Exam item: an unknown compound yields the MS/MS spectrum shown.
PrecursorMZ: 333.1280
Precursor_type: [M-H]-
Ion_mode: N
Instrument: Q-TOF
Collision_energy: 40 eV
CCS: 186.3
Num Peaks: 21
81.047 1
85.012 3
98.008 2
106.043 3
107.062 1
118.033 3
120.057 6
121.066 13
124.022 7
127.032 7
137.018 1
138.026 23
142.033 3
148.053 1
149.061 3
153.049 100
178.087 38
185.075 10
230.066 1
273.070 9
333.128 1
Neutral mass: 334.1351
Can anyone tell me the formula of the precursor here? C17H21N2O3S-
Interpreted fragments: 178.087 C10H12NO2-; 153.049 C7H9N2S-; 138.026 C6H6N2S-
Deduce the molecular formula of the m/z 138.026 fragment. C6H6N2S-
Going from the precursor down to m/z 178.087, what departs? C7H9NOS
Which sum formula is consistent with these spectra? C17H22N2O3S
Unsaturation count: 8
Substructures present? amide; phenol; methoxy; benzene ring; thiazole
Chemical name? 3-ethyl-2-hydroxy-N-{[2-(1-methoxyethyl)-1,3-thiazol-4-yl]methyl}-N-methylbenzamide
Write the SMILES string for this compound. C(C)(OC)c1nc(CN(C)C(=O)c2cccc(CC)c2O)cs1
